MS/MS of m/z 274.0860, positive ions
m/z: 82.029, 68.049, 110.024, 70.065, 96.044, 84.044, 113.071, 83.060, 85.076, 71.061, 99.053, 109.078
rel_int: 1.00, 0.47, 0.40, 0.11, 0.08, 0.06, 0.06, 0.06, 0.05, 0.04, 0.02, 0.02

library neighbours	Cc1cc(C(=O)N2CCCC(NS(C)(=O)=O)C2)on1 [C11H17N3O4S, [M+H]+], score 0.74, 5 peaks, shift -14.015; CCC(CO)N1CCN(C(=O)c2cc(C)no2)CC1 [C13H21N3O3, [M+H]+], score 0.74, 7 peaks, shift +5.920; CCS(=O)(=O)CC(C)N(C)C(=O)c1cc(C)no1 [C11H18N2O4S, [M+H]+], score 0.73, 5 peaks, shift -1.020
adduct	[M+H]+
neutral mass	273.0783
formula	C10H15N3O4S
smiles	Cc1cc(C(=O)N2CCN(S(C)(=O)=O)CC2)on1
instrument	Bruker timsTOF Pro 2
collision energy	60 eV
ccs	155.5
